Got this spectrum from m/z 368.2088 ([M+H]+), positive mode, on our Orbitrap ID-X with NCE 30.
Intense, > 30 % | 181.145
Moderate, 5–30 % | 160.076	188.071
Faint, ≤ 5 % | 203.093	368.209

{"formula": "C20H25N5O2", "smiles": "CCn1cnnc1C1CCN(C(=O)Cc2c[nH]c3ccc(OC)cc23)CC1"}
